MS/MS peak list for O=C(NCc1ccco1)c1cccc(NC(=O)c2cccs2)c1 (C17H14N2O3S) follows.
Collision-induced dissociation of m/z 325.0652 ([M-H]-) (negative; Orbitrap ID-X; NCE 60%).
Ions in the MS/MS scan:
41.9980 40
56.9799 3
82.9954 100
92.0499 13
118.0291 4
161.0347 7
241.0607 3
